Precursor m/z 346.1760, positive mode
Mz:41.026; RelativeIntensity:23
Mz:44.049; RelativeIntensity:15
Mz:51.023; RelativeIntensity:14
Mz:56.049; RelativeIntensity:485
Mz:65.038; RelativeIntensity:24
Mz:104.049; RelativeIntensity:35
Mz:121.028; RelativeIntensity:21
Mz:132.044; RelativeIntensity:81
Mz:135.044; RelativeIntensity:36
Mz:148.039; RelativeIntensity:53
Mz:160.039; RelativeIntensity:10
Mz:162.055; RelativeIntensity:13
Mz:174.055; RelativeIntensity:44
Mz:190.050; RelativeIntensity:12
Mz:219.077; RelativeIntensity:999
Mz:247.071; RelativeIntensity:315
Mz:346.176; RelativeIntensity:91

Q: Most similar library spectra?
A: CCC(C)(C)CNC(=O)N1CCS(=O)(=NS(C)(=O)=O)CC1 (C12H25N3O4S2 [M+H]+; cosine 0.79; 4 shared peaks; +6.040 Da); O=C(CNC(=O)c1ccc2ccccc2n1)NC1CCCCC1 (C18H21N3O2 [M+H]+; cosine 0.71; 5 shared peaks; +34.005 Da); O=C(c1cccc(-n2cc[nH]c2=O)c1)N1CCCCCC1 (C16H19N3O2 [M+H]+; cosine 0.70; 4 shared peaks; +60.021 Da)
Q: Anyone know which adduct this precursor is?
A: [M+H]+
Q: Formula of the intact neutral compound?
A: C18H23N3O4
Q: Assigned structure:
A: CC1CCN(C(=O)CN2CCN(c3ccc4c(c3)OCO4)C2=O)CC1
Q: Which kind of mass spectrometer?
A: Orbitrap ID-X, MSn scans merged into one pseudo-MS2
Q: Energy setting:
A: stepped or merged NCE 20/30/40/60
